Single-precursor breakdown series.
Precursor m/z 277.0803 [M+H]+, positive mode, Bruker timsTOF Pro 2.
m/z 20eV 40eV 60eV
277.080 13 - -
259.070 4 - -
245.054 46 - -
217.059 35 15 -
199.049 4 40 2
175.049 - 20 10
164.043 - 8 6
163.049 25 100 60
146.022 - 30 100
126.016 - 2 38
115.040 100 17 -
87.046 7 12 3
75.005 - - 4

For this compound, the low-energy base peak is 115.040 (C5H7O3+) and the high-energy base peak is 146.022 (C6H3F3N+).
1. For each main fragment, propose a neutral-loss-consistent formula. 245.054 C10H8F3N2O2+, 217.059 C9H8F3N2O+, 199.049 C9H6F3N2+, 175.049 C7H6F3N2+, 163.049 C6H6F3N2+, 146.022 C6H3F3N+, 115.040 C5H7O3+, 87.046 C4H7O2+
2. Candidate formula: C11H11F3N2O3
3. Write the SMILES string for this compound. COC(=O)CCC(=O)Nc1cc(C(F)(F)F)ccn1
